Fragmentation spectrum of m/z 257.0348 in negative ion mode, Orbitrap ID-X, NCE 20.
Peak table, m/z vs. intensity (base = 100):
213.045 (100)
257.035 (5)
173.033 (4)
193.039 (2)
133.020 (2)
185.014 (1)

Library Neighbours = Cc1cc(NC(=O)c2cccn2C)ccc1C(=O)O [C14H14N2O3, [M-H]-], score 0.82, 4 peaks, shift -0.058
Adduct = [M-H]-
Formula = C8H7F5N2O2
Fragments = 213.045 C7H6F5N2-, 173.033 C7H4F3N2-
Neutral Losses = CO2 (carbon dioxide) to 213.045
Smiles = CCn1nc(C(F)(F)F)c(C(=O)O)c1C(F)F
Name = 5-(difluoromethyl)-1-ethyl-3-(trifluoromethyl)-1H-pyrazole-4-carboxylic acid
